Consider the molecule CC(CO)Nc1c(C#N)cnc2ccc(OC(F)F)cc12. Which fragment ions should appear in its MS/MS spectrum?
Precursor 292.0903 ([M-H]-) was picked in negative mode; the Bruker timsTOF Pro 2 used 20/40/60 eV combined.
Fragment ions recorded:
Major, > 30 % at m/z 292.090 [C14H12F2N3O2-].
Moderate, 5–30 % at m/z 151.031 [C10H3N2-] 166.041 [C10H4N3-] 169.041 [C10H5N2O-] 183.043 234.049 [C11H6F2N3O-] 242.092 [C13H12N3O2-] 262.080 [C13H10F2N3O-].
Minor, ≤ 5 % at m/z 164.026 [C10H2N3-] 214.043 219.040 [C11H5F2N2O-] 224.082 [C13H10N3O-] 272.085 [C14H11FN3O2-].
